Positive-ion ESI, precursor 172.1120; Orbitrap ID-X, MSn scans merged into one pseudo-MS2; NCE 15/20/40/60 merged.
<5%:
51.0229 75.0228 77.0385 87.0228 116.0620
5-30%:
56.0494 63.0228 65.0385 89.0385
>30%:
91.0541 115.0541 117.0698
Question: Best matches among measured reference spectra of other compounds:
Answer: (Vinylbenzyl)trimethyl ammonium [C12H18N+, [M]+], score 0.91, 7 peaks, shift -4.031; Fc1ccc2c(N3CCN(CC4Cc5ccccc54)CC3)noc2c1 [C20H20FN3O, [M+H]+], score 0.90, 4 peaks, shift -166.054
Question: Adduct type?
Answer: [M+H]+
Question: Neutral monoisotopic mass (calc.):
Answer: 171.1048
Question: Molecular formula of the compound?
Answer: C12H13N
Question: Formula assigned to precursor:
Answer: C12H14N+
Question: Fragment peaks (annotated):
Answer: 117.0698 C9H9+; 115.0541 C9H7+; 91.0541 C7H7+; 89.0385 C7H5+; 65.0385 C5H5+; 63.0228 C5H3+; 56.0494 C3H6N+
Question: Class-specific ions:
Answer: 91.0541 = benzyl/tropylium
Question: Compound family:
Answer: Benzenoids / Indanes
Question: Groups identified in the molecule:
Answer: secondary amine; benzene ring; alkyne
Question: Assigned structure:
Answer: C#CCNC1CCc2ccccc21
Question: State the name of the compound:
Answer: rasagiline
